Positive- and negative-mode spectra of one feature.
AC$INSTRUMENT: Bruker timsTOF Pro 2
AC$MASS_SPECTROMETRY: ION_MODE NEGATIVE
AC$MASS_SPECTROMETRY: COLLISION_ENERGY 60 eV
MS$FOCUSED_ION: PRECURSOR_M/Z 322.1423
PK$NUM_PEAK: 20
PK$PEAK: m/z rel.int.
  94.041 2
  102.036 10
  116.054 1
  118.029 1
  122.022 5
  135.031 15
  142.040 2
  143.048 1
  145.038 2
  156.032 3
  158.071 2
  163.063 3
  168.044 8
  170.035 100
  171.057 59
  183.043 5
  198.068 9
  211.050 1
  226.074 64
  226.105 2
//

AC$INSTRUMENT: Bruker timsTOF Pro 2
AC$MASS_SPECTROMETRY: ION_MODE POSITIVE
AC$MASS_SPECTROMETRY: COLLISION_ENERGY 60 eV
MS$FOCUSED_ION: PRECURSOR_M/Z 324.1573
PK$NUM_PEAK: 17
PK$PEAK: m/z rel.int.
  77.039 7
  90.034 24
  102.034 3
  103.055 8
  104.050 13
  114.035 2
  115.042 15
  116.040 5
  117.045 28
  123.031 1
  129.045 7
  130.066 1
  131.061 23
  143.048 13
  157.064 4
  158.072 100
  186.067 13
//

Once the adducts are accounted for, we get 323.1496 from 322.1423 as [M-H]-; 323.1500 from 324.1573 as [M+H]+.
From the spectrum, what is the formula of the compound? C16H17N7O
Major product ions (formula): from the [M+H]+ precursor, 186.067 C10H8N3O+; 158.072 C9H8N3+; 104.050 C7H6N+; 90.034 C6H4N+; 77.039 C6H5+
Best-matching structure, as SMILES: Cn1cnc(-c2ccc(C(=O)Nc3nnc4n3CCCC4)cc2)n1
What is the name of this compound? 4-(1-methyl-1H-1,2,4-triazol-3-yl)-N-{5H,6H,7H,8H-[1,2,4]triazolo[4,3-a]pyridin-3-yl}benzamide
